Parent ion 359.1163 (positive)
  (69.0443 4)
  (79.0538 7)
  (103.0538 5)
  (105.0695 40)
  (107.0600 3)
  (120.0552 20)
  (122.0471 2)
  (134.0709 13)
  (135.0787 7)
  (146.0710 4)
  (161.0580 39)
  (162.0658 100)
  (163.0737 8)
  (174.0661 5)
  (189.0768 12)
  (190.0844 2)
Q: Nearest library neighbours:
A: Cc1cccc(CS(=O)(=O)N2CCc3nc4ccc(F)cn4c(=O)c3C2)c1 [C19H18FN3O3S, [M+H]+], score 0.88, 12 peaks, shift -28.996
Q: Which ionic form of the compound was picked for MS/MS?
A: [M+H]+
Q: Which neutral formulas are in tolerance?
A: C12H19ClN8OS (-0.2 ppm), C10H12F6N8 (+0.3 ppm), C15H20F2N4S2 (-2.0 ppm), C17H21ClF2N2S (+2.3 ppm), C17H18N4O3S (-2.6 ppm); 52 CHNOPSFCl formulas within 5 ppm
Q: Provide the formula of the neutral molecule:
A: C17H18N4O3S
Q: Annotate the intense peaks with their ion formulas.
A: 162.0658 C8H8N3O+, 161.0580 C8H7N3O+, 134.0709 C7H8N3+, 120.0552 C6H6N3+, 105.0695 C8H9+
Q: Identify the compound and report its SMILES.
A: CCc1ccccc1S(=O)(=O)N1CCc2nc3cc[nH]n3c(=O)c2C1
Q: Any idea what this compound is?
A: 7-[(2-ethylphenyl)sulfonyl]-5,6,7,8-tetrahydropyrazolo[1,5-a]pyrido[4,3-d]pyrimidin-9(1H)-one
Q: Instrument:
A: Orbitrap ID-X
Q: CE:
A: NCE 60
